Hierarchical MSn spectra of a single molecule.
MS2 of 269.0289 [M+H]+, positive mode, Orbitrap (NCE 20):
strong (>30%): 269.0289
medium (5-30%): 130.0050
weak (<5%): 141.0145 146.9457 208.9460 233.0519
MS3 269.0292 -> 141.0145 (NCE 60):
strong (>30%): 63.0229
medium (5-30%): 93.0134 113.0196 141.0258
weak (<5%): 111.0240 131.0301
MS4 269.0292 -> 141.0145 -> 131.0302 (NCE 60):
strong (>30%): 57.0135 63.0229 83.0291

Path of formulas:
C12H8ClF2N2O+ -(C5H5ClN2)-> C7H3F2O+
Which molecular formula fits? C12H7ClF2N2O. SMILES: O=C(Nc1ccc(Cl)nc1)c1ccc(F)c(F)c1.
